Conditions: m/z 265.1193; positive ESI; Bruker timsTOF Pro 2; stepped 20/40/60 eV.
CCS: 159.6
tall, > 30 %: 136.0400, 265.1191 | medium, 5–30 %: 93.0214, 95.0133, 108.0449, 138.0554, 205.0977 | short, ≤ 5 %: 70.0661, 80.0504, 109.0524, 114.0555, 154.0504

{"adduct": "[M+H]+", "candidate_formulas": "C13H16N2O4 (+3.8 ppm), C11H13FN6O (-5.5 ppm), C8H17ClN6O2 (+7.1 ppm), C13H17ClN4 (-8.1 ppm), C10H20N2O4S (-8.9 ppm); 18 CHNOPSFCl formulas within 10 ppm", "formula": "C13H16N2O4", "precursor_ion": "C13H17N2O4+", "fragments": "205.0977 C11H13N2O2+; 138.0554 C7H8NO2+; 136.0400 C7H6NO2+; 108.0449 C6H6NO+; 95.0133 C5H3O2+", "smiles": "COc1ccc(C(=O)N2CCCC2CC(=O)O)cn1"}
